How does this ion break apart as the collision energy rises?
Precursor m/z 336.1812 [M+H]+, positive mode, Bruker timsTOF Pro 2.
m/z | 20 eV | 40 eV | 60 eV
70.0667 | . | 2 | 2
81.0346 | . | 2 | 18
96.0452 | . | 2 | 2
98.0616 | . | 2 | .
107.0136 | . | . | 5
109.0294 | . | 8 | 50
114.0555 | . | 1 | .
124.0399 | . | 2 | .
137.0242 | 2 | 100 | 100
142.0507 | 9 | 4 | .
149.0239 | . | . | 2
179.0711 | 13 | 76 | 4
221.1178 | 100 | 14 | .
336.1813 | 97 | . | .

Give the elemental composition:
C18H25NO5
Report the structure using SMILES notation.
CCCOc1ccc(C(=O)N2CCC(C(=O)O)C2)cc1OCCC
